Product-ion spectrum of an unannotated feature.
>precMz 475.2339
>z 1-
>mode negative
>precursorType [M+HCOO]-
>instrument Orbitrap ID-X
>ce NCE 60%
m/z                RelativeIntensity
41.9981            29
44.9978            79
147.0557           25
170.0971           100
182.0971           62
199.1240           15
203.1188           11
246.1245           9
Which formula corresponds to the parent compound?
C26H30N4O2
What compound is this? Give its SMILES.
NC(=O)C1CCCN(c2ccc(C(=O)N3CCC(c4cc5ccccc5[nH]4)CC3)cc2)C1
